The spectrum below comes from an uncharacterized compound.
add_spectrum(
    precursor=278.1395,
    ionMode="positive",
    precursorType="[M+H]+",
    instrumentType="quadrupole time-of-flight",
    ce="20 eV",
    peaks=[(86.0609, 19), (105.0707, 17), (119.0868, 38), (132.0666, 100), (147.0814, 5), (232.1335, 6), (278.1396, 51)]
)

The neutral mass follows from [M+H]+ as 278.1395 - 1.0073 = 277.1322 Da.
Candidate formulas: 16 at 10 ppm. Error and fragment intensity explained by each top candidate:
C15H19NO4 +2.9 ppm, 100%
C9H20N5O3P +6.7 ppm, 100%
C8H16FN7O3 +8.5 ppm, 100%
Coverage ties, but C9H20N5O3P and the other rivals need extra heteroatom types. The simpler C15H19NO4 is right (+2.9 ppm; RDBE 7).
What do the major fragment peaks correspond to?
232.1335 C14H18NO2+, loss of formic acid (or H2O + CO) (CH2O2)
147.0814 C10H11O+, loss of C5H9NO3
132.0666 C5H10NO3+, loss of C10H10O
119.0868 C9H11+, loss of C6H9NO4
105.0707 C8H9+, loss of C7H11NO4
86.0609 C4H8NO+, loss of C11H12O3
Here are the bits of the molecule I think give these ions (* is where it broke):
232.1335 *C1CN(C(=O)CCc2ccccc2C)CCO1
147.0814 *C(=O)CCc1ccccc1C
132.0666 *N1CCOC(C(=O)O)C1
119.0868 *CCc1ccccc1C
Spectrum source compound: Cc1ccccc1CCC(=O)N1CCOC(C(=O)O)C1, C15H19NO4.
